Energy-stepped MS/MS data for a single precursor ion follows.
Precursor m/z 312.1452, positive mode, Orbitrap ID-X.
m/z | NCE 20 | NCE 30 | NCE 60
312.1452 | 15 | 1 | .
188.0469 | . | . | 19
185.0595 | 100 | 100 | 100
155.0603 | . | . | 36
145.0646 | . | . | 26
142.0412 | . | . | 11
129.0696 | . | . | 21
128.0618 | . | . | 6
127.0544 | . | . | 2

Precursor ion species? [M+H]+. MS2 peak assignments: 185.0595 C12H9O2+; 145.0646 C10H9O+; 142.0412 C10H6O+; 129.0696 C10H9+. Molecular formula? C16H17N5O2. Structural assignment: CCCn1nnc(NC(=O)c2cc3ccccc3cc2OC)n1.
